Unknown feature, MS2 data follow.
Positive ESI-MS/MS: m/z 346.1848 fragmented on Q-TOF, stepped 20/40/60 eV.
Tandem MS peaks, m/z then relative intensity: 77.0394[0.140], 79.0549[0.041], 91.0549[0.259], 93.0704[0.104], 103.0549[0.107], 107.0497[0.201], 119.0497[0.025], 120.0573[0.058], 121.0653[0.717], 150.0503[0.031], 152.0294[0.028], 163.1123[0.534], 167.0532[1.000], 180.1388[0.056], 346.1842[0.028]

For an [M+H]+ ion, the uncharged species has mass 346.1848 - 1.0073 = 345.1775 Da.
A 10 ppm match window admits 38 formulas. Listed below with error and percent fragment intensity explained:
C17H28FNO3S +0.4 ppm, 87%
C20H27NO2S +3.7 ppm, 87%
C12H23N7O5 +4.2 ppm, 87%
C17H31NO2S2 -6.1 ppm, 83%
C13H24FN7OS +8.2 ppm, 87%
NOTE: C20H27NO2S and C12H23N7O5 tie on coverage -> reporting C20H27NO2S (+3.7 ppm, RDBE 8)
Formulas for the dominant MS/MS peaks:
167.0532 C9H11OS+, loss of C11H17NO
163.1123 C11H15O+, loss of C9H13NOS
121.0653 C8H9O+, loss of C12H19NOS
107.0497 C7H7O+, loss of C13H21NOS
103.0549 C8H7+, loss of C12H21NO2S
91.0549 C7H7+, loss of C13H21NO2S; benzyl/tropylium
77.0394 C6H5+, loss of C14H23NO2S; phenyl
Possible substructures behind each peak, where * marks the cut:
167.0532 *C(C)c1ccc(S(C)=O)cc1
163.1123 *Cc1cccc(OCC(C)C)c1
121.0653 *COc1cccc(C*)c1
103.0549 *c1ccc(C(*)C)cc1
Solution: [1-(4-methanesulfinylphenyl)ethyl]({[3-(2-methylpropoxy)phenyl]methyl})amine (C20H27NO2S), SMILES CC(C)COc1cccc(CNC(C)c2ccc(S(C)=O)cc2)c1.
